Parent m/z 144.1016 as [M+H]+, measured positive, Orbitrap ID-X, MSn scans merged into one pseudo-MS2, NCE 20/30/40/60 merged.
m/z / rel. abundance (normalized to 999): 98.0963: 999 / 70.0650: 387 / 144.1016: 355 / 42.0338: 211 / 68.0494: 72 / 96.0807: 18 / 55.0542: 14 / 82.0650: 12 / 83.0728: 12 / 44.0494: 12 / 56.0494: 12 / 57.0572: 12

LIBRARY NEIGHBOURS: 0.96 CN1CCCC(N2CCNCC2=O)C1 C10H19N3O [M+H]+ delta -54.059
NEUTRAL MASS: 143.0946
CANDIDATE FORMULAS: C7H13NO2 (-2.1 ppm)
FORMULA: C7H13NO2
CLASS: Organic acids and derivatives > Carboxylic acids and derivatives
NP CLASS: Alkaloids > Ornithine alkaloids
GROUPS: carboxylic acid, tertiary amine, piperidine
SMILES: O=C(O)C1CCCCN1C
NAME: 1-Methylpiperidine-2-carboxylic acid
REPORTED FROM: Erythrochiton brasiliensis
